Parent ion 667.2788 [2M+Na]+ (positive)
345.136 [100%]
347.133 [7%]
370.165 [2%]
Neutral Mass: 322.1448
Formula: C17H23ClN2O2
Instrument: Bruker timsTOF Pro 2
Collision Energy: 60 eV
Ccs: 250.0
